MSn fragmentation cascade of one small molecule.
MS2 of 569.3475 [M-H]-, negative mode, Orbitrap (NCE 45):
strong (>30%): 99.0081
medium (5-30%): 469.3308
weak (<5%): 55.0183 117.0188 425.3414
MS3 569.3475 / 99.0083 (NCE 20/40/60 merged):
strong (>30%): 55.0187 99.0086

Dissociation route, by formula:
C34H49O7-, minus C30H46O4 gives C4H3O3-
Deduce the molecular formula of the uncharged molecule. C34H50O7. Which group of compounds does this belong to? Triterpenoids. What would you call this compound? carbenoxolone. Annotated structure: CC1(C(=O)O)CCC2(C)CCC3(C)C(=CC(=O)C4C5(C)CCC(OC(=O)CCC(=O)O)C(C)(C)C5CCC43C)C2C1.
